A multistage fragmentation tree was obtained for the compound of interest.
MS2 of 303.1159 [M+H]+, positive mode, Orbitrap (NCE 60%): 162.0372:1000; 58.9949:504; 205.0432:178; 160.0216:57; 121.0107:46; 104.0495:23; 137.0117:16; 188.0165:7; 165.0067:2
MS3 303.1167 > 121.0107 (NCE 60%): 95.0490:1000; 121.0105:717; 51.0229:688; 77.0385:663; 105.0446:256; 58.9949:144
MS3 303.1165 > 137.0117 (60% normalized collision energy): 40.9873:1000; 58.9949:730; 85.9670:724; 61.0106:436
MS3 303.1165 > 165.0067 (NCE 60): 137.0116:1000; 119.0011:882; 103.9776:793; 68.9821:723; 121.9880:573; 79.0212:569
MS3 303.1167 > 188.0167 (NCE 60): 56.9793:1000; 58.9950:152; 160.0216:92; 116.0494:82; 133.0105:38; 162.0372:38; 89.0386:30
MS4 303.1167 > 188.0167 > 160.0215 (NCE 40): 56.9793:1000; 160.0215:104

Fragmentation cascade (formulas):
C16H19N2O2S+ -(C6H13NO)-> C10H6NOS+ -(CO)-> C9H6NS+
Top-ranked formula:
C16H18N2O2S
Tentative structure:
CC1(NC(=O)c2cnc(-c3ccccc3)s2)CCOCC1
